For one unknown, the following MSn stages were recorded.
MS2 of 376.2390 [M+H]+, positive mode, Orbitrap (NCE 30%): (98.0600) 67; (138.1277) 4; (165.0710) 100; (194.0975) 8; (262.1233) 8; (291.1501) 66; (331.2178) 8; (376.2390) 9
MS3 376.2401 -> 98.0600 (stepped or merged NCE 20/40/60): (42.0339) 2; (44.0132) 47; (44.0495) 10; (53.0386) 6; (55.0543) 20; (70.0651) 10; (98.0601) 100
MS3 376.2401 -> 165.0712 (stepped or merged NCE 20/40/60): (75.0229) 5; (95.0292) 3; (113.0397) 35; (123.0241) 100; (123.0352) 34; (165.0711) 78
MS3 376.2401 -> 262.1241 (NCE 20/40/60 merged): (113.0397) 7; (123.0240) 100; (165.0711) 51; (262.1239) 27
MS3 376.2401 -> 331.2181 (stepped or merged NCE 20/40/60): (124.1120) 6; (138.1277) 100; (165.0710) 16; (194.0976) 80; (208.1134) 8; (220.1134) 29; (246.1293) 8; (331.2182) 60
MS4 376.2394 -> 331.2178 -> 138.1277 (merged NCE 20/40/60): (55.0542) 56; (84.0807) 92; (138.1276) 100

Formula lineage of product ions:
C21H31FN3O2+ -(C16H23FN2O)-> C5H8NO+
C21H31FN3O2+ -(C11H21N3O)-> C10H10FO+
C21H31FN3O2+ -(C6H14N2)-> C15H17FNO2+
C21H31FN3O2+ -(CH3NO)-> C20H28FN2O+ -(C11H12FNO)-> C9H16N+
State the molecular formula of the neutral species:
C21H30FN3O2
Q: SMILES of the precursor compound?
NC(=O)C1(N2CCCCC2)CCN(CCCC(=O)c2ccc(F)cc2)CC1
Which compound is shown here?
Pipamperone
